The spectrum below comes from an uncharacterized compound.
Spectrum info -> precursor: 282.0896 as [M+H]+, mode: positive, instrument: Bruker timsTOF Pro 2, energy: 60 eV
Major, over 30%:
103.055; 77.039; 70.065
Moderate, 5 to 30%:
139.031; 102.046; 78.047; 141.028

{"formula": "C14H16ClNO3", "smiles": "CC(C(=O)N1CCCC1C(=O)O)c1cccc(Cl)c1"}
